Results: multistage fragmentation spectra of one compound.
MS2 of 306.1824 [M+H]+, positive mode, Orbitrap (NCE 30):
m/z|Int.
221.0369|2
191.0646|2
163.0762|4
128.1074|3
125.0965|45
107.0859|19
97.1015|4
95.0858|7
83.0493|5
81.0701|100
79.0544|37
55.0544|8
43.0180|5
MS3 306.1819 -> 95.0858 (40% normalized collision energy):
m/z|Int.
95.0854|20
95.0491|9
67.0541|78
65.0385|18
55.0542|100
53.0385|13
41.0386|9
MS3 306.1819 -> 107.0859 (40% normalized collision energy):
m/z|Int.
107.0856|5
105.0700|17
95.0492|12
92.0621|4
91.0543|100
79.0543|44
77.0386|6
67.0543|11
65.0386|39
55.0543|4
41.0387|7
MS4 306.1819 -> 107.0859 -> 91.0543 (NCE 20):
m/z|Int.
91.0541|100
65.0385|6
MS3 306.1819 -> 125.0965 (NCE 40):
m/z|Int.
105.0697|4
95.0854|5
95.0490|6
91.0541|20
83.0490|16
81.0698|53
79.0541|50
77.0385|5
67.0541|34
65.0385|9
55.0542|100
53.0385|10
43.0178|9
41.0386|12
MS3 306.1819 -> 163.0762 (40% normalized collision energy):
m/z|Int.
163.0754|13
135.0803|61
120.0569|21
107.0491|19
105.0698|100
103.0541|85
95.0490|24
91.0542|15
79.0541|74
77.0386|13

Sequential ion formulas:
C16H24N3O3+ -(C9H13N3O3)-> C7H11+
C16H24N3O3+ -(C8H13N3O3)-> C8H11+ -(CH4)-> C7H7+
C16H24N3O3+ -(C8H11N3O2)-> C8H13O+
C16H24N3O3+ -(C6H13N3O)-> C10H11O2+
{"formula": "C16H23N3O3", "smiles": "C1CC(c2nc(C)no2)CN1C(=O)C1(CC=C)CCOCC1"}
